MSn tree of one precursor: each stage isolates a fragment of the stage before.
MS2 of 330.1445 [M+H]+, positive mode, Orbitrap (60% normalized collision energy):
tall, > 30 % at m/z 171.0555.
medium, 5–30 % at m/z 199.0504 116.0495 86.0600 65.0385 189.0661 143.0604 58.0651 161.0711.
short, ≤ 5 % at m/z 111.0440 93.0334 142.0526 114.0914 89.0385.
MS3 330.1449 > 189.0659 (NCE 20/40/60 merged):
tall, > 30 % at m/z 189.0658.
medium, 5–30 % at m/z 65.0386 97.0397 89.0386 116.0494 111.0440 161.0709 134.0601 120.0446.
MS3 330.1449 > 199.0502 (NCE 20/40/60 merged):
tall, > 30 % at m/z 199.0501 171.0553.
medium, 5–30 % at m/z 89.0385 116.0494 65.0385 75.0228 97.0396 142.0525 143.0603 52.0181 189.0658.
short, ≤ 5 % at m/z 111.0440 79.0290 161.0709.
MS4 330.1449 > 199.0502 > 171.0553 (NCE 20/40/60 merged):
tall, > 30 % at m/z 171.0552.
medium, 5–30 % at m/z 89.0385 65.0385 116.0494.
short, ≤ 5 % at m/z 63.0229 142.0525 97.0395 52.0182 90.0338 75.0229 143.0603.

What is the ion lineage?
C17H20N3O4+ -(C6H13NO2)-> C11H7N2O2+ -(CO)-> C10H7N2O+
Formula	C17H19N3O4
Smiles	c1cc(Oc2cnccn2)cc(C(=O)N2CCOCC2CCO)c1
